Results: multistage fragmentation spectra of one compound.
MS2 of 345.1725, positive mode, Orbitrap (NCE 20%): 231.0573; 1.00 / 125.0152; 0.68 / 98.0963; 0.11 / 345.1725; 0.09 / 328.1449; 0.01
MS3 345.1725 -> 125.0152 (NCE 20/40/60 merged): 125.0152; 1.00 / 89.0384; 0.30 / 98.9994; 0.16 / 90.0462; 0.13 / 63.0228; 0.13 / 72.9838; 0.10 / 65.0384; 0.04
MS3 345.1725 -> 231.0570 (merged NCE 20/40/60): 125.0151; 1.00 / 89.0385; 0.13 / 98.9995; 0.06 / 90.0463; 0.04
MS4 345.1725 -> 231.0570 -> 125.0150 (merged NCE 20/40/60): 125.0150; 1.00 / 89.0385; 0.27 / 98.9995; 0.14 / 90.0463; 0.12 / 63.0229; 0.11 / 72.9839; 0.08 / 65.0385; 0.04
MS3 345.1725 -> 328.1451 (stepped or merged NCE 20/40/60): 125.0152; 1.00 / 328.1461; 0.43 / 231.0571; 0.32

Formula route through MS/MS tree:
C20H26ClN2O+ -(C13H20N2O)-> C7H6Cl+
C20H26ClN2O+ -(C6H14N2)-> C14H12ClO+ -(C7H6O)-> C7H6Cl+
C20H26ClN2O+ -(H3N)-> C20H23ClNO+
Which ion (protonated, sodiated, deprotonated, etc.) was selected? [M+H]+. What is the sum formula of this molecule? C20H25ClN2O. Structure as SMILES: O(Cc1ccccc1Cl)c1ccc(CNCC2CCNCC2)cc1.
